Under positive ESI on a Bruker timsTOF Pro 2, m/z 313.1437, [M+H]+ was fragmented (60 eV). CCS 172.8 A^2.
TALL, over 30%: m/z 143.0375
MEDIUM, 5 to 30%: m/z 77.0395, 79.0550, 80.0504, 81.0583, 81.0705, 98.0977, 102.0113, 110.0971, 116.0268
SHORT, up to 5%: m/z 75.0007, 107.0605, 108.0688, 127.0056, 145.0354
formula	C14H21ClN4O2
smiles	Cc1nn(CC(=O)NC2(C(N)=O)CCCCC2)c(C)c1Cl
name	1-[2-(4-chloro-3,5-dimethyl-1H-pyrazol-1-yl)acetamido]cyclohexane-1-carboxamide
